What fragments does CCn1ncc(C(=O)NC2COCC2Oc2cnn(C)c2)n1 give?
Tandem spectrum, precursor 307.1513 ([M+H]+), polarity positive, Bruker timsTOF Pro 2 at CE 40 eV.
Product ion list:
124.0508: 999 = C5H6N3O+; 96.0197: 374 = C3H2N3O+; 111.0559: 159 = C5H7N2O+; 193.1088: 147 = C9H13N4O+; 167.0821: 89 = C8H11N2O2+; 139.0868: 60 = C7H11N2O+; 94.0657: 52; 149.0711: 41 = C8H9N2O+
CCS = 172.8
